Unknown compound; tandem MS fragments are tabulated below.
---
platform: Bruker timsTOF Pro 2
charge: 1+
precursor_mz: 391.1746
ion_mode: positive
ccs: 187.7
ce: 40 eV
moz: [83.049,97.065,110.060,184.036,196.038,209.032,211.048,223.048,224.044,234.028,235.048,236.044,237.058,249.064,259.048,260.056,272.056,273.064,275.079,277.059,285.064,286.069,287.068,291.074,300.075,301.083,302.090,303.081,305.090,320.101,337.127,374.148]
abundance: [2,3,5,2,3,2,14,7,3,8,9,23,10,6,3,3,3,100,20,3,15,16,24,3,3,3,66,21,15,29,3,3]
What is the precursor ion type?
[M+H]+
What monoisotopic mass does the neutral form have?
390.1667
Determine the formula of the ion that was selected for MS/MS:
C20H22F3N4O+
Product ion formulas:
320.101 C16H13F3N3O+, 305.090 C16H12F3N2O+, 302.090 C16H11F3N3+, 285.064 C16H8F3N2+, 275.079 C15H10F3N2+, 273.064 C15H8F3N2+, 236.044 C11H5F3N3+, 211.048 C10H6F3N2+
Fragment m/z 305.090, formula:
C16H12F3N2O+
Loss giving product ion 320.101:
C4H9N
Assigned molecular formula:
C20H21F3N4O
Unsaturation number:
11
Moieties:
alcohol, secondary amine, aniline nitrogen, nitrile, benzene ring, pyridine, piperidine
Suggested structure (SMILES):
N#Cc1cnc2c(F)c(F)c(F)cc2c1N1CCC(CO)(NCC2CC2)CC1
Proposed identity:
4-{4-[(cyclopropylmethyl)amino]-4-(hydroxymethyl)piperidin-1-yl}-6,7,8-trifluoroquinoline-3-carbonitrile
